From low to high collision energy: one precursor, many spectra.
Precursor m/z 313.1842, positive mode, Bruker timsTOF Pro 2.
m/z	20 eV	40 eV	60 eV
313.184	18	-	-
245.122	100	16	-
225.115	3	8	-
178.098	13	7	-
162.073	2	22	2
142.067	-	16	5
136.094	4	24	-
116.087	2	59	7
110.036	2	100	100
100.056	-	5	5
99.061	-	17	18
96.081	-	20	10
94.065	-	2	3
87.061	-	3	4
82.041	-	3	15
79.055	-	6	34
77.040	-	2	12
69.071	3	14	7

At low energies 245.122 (C10H15F2N4O+) dominates the spectrum; 110.036 (C4H4N3O+) does so at high energies.
Question: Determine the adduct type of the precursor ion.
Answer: [M+H]+
Question: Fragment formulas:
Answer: 245.122 C10H15F2N4O+; 178.098 C9H12N3O+; 162.073 C7H10F2NO+; 142.067 C7H9FNO+; 136.094 C6H12F2N+; 116.087 C6H11FN+; 110.036 C4H4N3O+; 99.061 C6H8F+
Question: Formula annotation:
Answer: C15H22F2N4O
Question: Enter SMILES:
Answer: CC(C1CC1)n1cc(NC(=O)N2CCC(F)(F)C(C)C2)cn1
